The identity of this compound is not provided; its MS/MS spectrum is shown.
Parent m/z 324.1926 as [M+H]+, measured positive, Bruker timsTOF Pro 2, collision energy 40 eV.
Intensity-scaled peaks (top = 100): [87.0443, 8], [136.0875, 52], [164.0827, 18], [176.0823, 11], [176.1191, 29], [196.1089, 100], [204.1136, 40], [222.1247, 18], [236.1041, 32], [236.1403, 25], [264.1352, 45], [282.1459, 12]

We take [M+H]+, so the intact neutral weighs 324.1926 - 1.0073 = 323.1853 Da.
Mass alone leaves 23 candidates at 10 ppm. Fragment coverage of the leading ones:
C16H25N3O4 +2.5 ppm, 100%
C14H30NO5P -2.6 ppm, 100%
C15H30ClNO4 -3.1 ppm, 100%
C15H28F2NO2P +8.5 ppm, 100%
Tie-break: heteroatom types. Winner C16H25N3O4 (+2.5 ppm, RDBE 6); runner-up C14H30NO5P needs more element kinds.
With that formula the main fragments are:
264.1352 C13H18N3O3+, loss of C3H8O
236.1403 C12H18N3O2+, loss of C4H8O2
236.1041 C11H14N3O3+, loss of C5H12O
222.1247 C11H16N3O2+, loss of C5H10O2
204.1136 C11H14N3O+, loss of C5H12O3
196.1089 C9H14N3O2+, loss of C7H12O2
176.1191 C10H14N3+, loss of C6H12O4
164.0827 C8H10N3O+, loss of C8H16O3
136.0875 C7H10N3+, loss of C9H16O4
Fragment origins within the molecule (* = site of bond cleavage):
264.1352 *C1(c2nnc3n2CCC(C(=O)OC)CC3)CCOC1
204.1136 *C1CCc2nnc(C3(*)CCOC3)n2CC1
196.1089 *c1nnc2n1CCC(C(=O)OC)CC2
164.0827 *C(=O)C1CCc2nnc(*)n2CC1
Formula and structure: C16H25N3O4; COC(=O)C1CCc2nnc(C3(OC(C)C)CCOC3)n2CC1
